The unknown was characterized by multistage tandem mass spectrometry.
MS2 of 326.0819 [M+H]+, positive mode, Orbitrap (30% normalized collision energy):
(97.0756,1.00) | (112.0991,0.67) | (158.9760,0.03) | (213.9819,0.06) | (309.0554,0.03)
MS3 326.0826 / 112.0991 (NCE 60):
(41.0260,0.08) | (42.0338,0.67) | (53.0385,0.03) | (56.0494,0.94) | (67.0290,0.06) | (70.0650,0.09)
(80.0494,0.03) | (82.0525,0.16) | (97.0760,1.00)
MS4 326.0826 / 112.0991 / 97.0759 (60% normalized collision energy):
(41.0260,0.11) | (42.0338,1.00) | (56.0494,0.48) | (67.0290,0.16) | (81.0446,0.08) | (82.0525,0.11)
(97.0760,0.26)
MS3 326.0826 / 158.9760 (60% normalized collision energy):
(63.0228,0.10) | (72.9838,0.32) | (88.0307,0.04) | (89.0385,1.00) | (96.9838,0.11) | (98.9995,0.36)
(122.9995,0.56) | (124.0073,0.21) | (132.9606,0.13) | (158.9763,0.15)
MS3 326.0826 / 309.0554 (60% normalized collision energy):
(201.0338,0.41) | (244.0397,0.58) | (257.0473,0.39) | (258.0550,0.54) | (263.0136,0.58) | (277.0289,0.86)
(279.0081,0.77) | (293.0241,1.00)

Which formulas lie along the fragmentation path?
C15H18Cl2N3O+, minus C9H6Cl2NO gives C6H12N2+, minus CH3 gives C5H9N2+
C15H18Cl2N3O+, minus C8H13N3O gives C7H5Cl2+
C15H18Cl2N3O+, minus H3N gives C15H15Cl2N2O+
- Neutral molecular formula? C15H17Cl2N3O
- SMILES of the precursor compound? COc1c(C(C#N)N2N=C(C)CC2(C)C)ccc(Cl)c1Cl
